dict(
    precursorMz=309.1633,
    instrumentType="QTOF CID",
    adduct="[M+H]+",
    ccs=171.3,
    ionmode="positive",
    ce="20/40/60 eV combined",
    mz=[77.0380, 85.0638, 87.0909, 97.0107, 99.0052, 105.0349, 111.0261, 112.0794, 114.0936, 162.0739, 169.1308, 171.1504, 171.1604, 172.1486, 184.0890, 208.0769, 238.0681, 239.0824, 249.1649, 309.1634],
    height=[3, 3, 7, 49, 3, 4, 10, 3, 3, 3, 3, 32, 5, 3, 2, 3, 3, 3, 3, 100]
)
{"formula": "C16H24N2O2S", "name": "1-{4-[(oxolan-2-yl)methyl]piperazin-1-yl}-3-(thiophen-3-yl)propan-1-one", "smiles": "O=C(CCc1ccsc1)N1CCN(CC2CCCO2)CC1"}
